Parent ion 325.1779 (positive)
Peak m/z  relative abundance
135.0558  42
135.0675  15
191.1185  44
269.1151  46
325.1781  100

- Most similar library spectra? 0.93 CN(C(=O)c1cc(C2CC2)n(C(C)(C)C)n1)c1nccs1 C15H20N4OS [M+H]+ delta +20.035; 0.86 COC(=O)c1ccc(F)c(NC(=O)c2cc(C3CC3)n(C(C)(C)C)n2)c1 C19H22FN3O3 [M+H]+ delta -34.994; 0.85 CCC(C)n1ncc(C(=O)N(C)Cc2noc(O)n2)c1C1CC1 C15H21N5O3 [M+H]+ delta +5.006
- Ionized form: [M+H]+
- Formula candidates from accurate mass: C17H20N6O (+2.4 ppm), C14H26F2N2O2S (+7.2 ppm), C14H24N6OS (-8.0 ppm); 35 CHNOPSFCl formulas within 10 ppm
- Provide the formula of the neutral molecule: C17H20N6O
- Present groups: amide; pyrazole; pyrimidine
- Annotated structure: CC(C)(C)n1nc(C(=O)Nc2ccnc3ccnn23)cc1C1CC1
- Instrument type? Bruker timsTOF Pro 2
- Energy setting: 20 eV
- Collision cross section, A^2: 182.2
